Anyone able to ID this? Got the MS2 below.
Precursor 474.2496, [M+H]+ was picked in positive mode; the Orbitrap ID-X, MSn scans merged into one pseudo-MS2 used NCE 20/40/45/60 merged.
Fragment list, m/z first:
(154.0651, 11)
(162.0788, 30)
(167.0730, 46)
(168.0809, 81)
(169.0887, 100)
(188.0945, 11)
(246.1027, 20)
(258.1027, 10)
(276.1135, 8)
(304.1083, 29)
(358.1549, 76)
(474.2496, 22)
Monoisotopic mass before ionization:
473.2427
State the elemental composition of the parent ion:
C27H32N5O3+
Assign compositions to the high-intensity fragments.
358.1549 C22H20N3O2+; 304.1083 C18H14N3O2+; 258.1027 C17H12N3+; 246.1027 C16H12N3+; 169.0887 C12H11N+; 168.0809 C12H10N+; 162.0788 C9H10N2O+; 154.0651 C11H8N+
Formula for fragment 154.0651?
C11H8N+
Precursor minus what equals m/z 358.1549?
C5H12N2O
Molecular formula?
C27H31N5O3
Calc. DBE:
15
Substructure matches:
amide, alcohol, methoxy, primary amine, benzene ring, indole, piperidine
Resolved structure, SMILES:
c1cccc2cc(-c3nc4cc(C(=O)N5CCC(O)C(N)C5)cc(OC)c4n3C)n(CC3CC3)c12
